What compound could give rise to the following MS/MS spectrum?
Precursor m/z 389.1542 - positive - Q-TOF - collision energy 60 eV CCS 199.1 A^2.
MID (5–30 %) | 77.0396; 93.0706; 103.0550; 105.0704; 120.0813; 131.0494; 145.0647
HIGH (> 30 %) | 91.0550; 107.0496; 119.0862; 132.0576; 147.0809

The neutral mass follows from [M+H]+ as 389.1542 - 1.0073 = 388.1469 Da.
Elemental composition C20H24N2O4S (+3.2 ppm, RDBE 10), picked from 125 formulas within 10 ppm.
Annotated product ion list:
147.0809 C10H11O+, loss of C10H14N2O3S
132.0576 C9H8O+, loss of C11H17N2O3S
131.0494 C9H7O+, loss of C11H18N2O3S
119.0862 C9H11+, loss of C11H14N2O4S
107.0496 C7H7O+, loss of C13H18N2O3S
103.0550 C8H7+, loss of C12H18N2O4S
91.0550 C7H7+, loss of C13H18N2O4S; benzyl/tropylium
Fragmentation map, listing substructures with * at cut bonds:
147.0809 *C1CCCc2c(O)cccc21
132.0576 *C(=O)c1cc(*)c(C)c(C)c1
131.0494 *C(=O)c1cc(*)c(C)c(C)c1
107.0496 *Cc1c(*)cccc1O
Taken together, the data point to CNS(=O)(=O)c1cc(C(=O)NC2CCCc3c(O)cccc32)cc(C)c1C (C20H24N2O4S).
